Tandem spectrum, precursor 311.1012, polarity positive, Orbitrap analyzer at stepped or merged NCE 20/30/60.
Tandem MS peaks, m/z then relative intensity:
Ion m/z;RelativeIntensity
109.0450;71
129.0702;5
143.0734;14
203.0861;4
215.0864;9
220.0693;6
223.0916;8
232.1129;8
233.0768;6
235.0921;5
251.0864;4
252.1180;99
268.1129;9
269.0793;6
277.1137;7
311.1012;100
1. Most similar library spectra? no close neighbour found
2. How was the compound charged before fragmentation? [M+H]+
3. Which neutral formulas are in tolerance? C18H15FN2S (-0.2 ppm), C9H18N4O6S (-2.5 ppm), C6H15F4N6O2P (+2.9 ppm), C13H10N8O2 (+4.0 ppm), C20H16ClF (+4.7 ppm); 31 CHNOPSFCl formulas within 5 ppm
4. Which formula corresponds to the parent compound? C18H15FN2S
5. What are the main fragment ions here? 252.1180 C17H15FN+, 143.0734 C10H9N+, 109.0450 C7H6F+
6. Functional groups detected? benzene ring, aryl fluoride
7. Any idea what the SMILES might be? Fc1ccc(C2NC(=S)NC3=C2CCc2ccccc23)cc1
